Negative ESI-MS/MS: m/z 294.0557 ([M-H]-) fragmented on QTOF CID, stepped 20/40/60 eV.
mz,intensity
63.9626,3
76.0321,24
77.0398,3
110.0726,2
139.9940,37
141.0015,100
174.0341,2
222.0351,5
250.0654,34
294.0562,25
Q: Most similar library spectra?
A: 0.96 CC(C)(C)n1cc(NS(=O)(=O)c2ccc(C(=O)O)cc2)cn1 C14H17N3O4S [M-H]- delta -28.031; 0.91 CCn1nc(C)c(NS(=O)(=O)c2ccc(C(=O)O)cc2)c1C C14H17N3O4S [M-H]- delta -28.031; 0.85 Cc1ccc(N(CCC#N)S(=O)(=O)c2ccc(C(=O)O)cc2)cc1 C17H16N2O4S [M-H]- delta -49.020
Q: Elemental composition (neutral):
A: C12H13N3O4S
Q: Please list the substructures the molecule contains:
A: carboxylic acid; sulfonamide; benzene ring; pyrazole
Q: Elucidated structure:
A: CCn1cc(NS(=O)(=O)c2ccc(C(=O)O)cc2)cn1
Q: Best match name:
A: 4-[(1-ethyl-1H-pyrazol-4-yl)sulfamoyl]benzoic acid
